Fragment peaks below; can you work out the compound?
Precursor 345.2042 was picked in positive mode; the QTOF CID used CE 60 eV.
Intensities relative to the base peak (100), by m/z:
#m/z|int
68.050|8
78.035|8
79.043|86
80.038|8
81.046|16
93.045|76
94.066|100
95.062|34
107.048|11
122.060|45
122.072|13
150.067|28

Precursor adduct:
[M+H]+
Predicted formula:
C17H24N6O2
Suggested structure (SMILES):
CC(C)c1nc(C2CCCN(C(=O)c3ccc(N(C)C)nn3)C2)no1
